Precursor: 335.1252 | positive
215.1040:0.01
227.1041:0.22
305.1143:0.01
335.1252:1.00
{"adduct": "[M+H]+", "formula": "C17H14N6O2", "fragments": "227.1041 C11H11N6+", "smiles": "Cn1nccc1-c1ccnc2nc(C3COc4ccccc4O3)nn12", "name": "2-(2,3-dihydro-1,4-benzodioxin-2-yl)-7-(1-methyl-1H-pyrazol-5-yl)[1,2,4]triazolo[1,5-a]pyrimidine", "instrument": "Orbitrap ID-X", "collision_energy": "20% (normalized)"}
